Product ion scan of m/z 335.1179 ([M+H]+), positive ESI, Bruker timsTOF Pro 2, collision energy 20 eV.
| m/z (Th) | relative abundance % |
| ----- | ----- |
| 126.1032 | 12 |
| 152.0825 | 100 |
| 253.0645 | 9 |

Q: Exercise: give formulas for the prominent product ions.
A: 253.0645 C11H13N2O3S+; 152.0825 C7H10N3O+; 126.1032 C6H12N3+
Q: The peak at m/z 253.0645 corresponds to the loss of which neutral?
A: C4H6N2
Q: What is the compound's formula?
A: C15H18N4O3S
Q: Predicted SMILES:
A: Cc1cnn(CCNC(=O)NC2CS(=O)(=O)c3ccccc32)c1
